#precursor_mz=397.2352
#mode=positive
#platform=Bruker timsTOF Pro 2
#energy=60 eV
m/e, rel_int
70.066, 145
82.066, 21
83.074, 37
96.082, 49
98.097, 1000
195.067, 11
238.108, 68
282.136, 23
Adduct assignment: [M+H]+
Predicted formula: C21H28N6O2
Which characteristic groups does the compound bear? amide, tertiary amine, aniline nitrogen, benzene ring, piperidine, morpholine, pyrimidine
What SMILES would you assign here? CN1CCC(Nc2ccccc2NC(=O)c2ccnc(N3CCOCC3)n2)CC1
